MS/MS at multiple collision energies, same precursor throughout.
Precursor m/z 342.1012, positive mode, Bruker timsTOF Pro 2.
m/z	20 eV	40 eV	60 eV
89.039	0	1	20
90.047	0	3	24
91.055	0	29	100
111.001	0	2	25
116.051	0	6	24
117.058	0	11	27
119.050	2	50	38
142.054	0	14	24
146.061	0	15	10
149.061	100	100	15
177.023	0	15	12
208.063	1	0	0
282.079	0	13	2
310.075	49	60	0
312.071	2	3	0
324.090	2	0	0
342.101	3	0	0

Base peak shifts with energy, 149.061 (C9H9O2+) first, then 91.055 (C7H7+) at the top of the ramp.
1. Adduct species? [M+H]+
2. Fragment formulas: 310.075 C17H13ClN3O+; 282.079 C16H13ClN3+; 177.023 C9H6ClN2+; 149.061 C9H9O2+; 146.061 C9H8NO+; 119.050 C8H7O+; 117.058 C8H7N+; 116.051 C8H6N+
3. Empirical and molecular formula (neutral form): C18H16ClN3O2
4. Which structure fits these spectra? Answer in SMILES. c1cccc(Cl)c1-n1ccc(NC(=O)c2ccccc2COC)n1
